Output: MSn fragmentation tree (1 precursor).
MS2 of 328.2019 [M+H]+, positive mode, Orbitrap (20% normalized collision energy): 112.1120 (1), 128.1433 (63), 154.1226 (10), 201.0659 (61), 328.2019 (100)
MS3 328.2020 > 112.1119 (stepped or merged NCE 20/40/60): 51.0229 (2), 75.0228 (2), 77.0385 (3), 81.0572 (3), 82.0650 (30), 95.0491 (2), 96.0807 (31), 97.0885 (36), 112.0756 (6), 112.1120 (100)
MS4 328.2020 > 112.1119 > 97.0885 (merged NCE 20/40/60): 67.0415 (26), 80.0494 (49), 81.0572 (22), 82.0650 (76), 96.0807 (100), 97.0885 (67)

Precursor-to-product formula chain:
C19H26N3O2+ -(C12H12N2O2)-> C7H14N+ -(CH3)-> C6H11N+
1. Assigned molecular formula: C19H25N3O2
2. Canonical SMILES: Cn1ccc2ccc(NC(=O)N3CCC(C(C)(C)C)C3)cc2c1=O
